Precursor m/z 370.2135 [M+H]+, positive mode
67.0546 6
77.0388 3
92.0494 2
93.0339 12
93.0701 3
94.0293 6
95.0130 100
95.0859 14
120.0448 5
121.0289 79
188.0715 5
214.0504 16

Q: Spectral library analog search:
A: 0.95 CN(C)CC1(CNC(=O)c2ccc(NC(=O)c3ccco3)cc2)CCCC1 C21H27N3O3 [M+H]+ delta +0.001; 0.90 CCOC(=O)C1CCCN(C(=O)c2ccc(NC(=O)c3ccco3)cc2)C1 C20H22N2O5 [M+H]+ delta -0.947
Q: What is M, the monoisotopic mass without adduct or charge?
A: 369.2052
Q: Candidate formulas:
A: C13H29ClFN7O2 (+1.9 ppm), C21H27N3O3 (+2.7 ppm), C14H24FN9O2 (+6.8 ppm); 44 CHNOPSFCl formulas within 10 ppm
Q: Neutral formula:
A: C21H27N3O3
Q: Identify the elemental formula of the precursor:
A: C21H28N3O3+
Q: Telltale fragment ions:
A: 77.0388 = phenyl
Q: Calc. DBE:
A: 10
Q: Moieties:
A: amide; tertiary amine; benzene ring; furan
Q: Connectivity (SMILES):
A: CN(C)C1(CNC(=O)c2ccc(NC(=O)c3ccco3)cc2)CCCCC1
Q: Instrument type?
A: Bruker timsTOF Pro 2
Q: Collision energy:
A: 60 eV
Q: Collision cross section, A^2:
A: 199.8
